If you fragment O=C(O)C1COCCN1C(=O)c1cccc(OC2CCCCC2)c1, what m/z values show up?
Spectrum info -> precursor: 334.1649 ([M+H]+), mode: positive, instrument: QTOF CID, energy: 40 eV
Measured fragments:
93.0344 20 C6H5O+
121.0291 100 C7H5O2+
203.1076 20 C13H15O2+
CCS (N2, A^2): 185.6
